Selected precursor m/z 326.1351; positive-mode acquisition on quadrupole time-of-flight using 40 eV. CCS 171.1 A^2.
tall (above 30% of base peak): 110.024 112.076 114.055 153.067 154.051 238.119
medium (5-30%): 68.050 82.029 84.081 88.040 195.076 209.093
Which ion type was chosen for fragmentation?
[M+H]+
Which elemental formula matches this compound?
C14H19N3O6
Structure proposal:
CC(=O)N(CC(=O)O)CC1CN(C(=O)c2cc(C)no2)CCO1
